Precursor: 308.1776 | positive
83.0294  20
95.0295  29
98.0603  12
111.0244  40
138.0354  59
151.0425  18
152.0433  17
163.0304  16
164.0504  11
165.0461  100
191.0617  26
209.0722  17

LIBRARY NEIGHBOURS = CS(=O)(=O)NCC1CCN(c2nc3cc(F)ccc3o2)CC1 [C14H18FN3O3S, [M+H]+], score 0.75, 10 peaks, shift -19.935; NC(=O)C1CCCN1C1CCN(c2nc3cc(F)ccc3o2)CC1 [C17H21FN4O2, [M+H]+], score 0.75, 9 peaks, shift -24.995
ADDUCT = [M+H]+
FORMULA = C16H22FN3O2
FRAGMENTS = 209.0722 C10H10FN2O2+, 191.0617 C10H8FN2O+, 165.0461 C8H6FN2O+, 164.0504 C9H7FNO+, 163.0304 C8H4FN2O+, 138.0354 C7H5FNO+, 98.0603 C5H8NO+
SMILES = CC(C)CN1CCOC(CNc2nc3cc(F)ccc3o2)C1
INSTRUMENT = Bruker timsTOF Pro 2
COLLISION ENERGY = 60 eV
CCS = 166.9
